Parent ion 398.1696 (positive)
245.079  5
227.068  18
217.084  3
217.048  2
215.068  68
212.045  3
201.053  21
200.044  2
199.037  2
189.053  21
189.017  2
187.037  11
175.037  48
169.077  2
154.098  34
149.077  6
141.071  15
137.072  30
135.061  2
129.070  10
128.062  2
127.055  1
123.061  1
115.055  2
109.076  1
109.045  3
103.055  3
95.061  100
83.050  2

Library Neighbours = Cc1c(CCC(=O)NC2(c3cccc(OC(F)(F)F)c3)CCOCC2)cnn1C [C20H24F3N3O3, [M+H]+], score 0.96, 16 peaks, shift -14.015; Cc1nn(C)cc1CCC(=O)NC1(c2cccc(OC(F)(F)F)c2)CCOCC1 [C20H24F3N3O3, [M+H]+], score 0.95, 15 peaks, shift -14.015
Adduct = [M+H]+
Candidate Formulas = C19H22F3N3O3 (+2.5 ppm), C12H27F3N3O6P (+8.5 ppm), C15H27NO11 (+9.9 ppm); 110 CHNOPSFCl formulas within 10 ppm
Formula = C19H22F3N3O3
Precursor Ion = C19H23F3N3O3+
Smiles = O(c1cccc(C2(NC(=O)CCc3cnn(C)c3)CCOCC2)c1)C(F)(F)F
Instrument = Bruker timsTOF Pro 2
Collision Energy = 40 eV
Ccs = 185.1
